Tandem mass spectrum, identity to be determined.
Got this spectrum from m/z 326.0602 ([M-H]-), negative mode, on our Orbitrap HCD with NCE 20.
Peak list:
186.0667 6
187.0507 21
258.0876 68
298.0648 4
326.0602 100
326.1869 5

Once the [M-H]- adduct is accounted for, M = 326.0602 + 1.0073 = 327.0675 Da.
Considering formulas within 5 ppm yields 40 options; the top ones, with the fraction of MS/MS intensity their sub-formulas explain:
C16H13N3O3S -0.9 ppm, 100%
C8H15ClFN7O2S -1.8 ppm, 100%
C10H18ClF4NO2S -2.5 ppm, 79%
C9H16ClFN5O3P +3.5 ppm, 96%
C13H14FN3O4S -4.4 ppm, 96%
Fragment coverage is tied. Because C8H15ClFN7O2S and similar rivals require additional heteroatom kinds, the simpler C16H13N3O3S is chosen (-0.9 ppm; RDBE 12).
So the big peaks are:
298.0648 C15H12N3O2S-, loss of carbon monoxide (CO)
187.0507 C10H7N2O2-, loss of C6H5NOS
186.0667 C10H8N3O-, loss of C6H4O2S
Interpreted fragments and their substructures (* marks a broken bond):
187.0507 *c1cc(-c2ccc3c(c2)OCO3)n[nH]1
In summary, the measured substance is C(NC(=O)c1cc(-c2ccc3c(c2)OCO3)n[nH]1)c1ccsc1, of composition C16H13N3O3S.
